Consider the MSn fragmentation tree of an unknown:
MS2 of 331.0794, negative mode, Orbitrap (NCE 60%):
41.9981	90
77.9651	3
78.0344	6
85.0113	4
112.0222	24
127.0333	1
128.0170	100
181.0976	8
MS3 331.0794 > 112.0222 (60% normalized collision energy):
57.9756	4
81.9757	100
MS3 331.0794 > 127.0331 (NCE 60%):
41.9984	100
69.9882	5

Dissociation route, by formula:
C13H19N2O4S2- -(C8H13NO4S)-> C5H6NS-
- Which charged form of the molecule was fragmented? [M-H]-
- Formula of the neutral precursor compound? C13H20N2O4S2
- SMILES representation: Cc1nc(S(=O)(=O)NC(=O)CCC2CCOCC2)sc1C
